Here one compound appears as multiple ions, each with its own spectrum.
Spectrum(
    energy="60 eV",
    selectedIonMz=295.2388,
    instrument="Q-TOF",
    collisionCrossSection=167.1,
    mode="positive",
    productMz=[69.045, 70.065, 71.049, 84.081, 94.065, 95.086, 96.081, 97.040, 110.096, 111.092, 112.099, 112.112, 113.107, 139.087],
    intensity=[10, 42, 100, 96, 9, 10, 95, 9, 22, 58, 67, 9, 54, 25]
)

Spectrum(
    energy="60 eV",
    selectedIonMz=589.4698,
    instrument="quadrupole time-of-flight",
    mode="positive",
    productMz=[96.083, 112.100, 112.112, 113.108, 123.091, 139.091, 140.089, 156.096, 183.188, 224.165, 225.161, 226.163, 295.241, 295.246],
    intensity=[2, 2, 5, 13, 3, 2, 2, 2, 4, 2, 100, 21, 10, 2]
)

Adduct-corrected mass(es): 294.2315 from 295.2388 as [M+H]+; 294.2313 from 589.4698 as [2M+H]+.
formula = C17H30N2O2
fragments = from the [2M+H]+ precursor, 225.161 C12H21N2O2+, 183.188 C11H23N2+, 113.108 C6H13N2+, 112.112 C7H14N+
smiles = CC(C)C1CC(N2CCCC2)CN1C(=O)CC1CCCO1
